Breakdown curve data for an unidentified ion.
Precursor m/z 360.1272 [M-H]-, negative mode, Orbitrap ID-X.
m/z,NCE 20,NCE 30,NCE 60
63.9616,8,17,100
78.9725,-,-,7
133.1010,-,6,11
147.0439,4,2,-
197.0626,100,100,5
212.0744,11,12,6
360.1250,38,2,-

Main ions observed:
212.0744 C10H14NO2S-
Determine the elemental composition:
C19H23NO4S
Putative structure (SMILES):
Cc1cc(C)c(C)c(S(=O)(=O)NC(Cc2ccccc2)C(=O)O)c1C
